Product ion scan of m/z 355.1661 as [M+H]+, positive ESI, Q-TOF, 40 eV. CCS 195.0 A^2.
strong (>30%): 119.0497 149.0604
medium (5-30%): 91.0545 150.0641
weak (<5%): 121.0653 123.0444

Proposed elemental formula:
C20H22N2O4
Which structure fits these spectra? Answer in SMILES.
Cc1ccccc1C(=O)NCCC(=O)NCc1ccc2c(c1)OCCO2
